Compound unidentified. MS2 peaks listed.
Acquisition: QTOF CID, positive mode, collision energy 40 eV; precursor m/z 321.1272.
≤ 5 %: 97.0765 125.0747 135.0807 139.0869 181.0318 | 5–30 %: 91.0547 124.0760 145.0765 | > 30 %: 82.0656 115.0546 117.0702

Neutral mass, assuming [M+H]+: 321.1272 - 1.0073 = 320.1199 Da.
There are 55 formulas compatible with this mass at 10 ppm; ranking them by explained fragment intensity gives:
C9H17FN8O2S +6.3 ppm, 100%
C16H20N2O3S +1.4 ppm, 99%
C10H21N6O2PS +4.7 ppm, 99%
C14H14F2N6O +0.6 ppm, 98%
C11H15F3N6O2 -2.9 ppm, 98%
Product-ion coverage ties C16H20N2O3S with C9H17FN8O2S; formula assigned as C16H20N2O3S (+1.4 ppm, RDBE 8).
Given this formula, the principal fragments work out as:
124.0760 C7H10NO+, loss of C9H11NO2S
117.0702 C9H9+, loss of C7H12N2O3S
115.0546 C9H7+, loss of C7H14N2O3S
91.0547 C7H7+, loss of C9H14N2O3S; benzyl/tropylium
82.0656 C5H8N+, loss of C11H13NO3S
Cleaved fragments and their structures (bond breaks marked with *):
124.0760 *CCc1c(C)noc1C
117.0702 *c1ccc2c(c1)CCC2
115.0546 *c1ccc2c(c1)CCC2
The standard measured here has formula C16H20N2O3S and structure Cc1noc(C)c1CCNS(=O)(=O)c1ccc2c(c1)CCC2.
